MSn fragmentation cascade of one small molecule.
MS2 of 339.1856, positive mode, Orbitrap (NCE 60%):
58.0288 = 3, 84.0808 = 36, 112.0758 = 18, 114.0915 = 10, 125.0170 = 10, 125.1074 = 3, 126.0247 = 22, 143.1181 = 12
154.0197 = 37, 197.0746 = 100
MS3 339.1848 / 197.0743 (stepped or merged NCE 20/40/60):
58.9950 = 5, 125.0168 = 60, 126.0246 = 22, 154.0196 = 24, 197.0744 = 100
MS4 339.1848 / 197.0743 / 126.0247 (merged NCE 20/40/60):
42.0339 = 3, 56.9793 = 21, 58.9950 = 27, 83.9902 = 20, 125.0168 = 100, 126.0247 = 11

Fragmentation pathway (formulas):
C16H27N4O2S+, minus C7H14N2O gives C9H13N2OS+, minus C4H7O gives C5H6N2S+
{"adduct": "[M+H]+", "formula": "C16H26N4O2S", "smiles": "CNC(=O)C1CCCN(C(=O)Nc2sc(C)nc2CC(C)C)C1"}
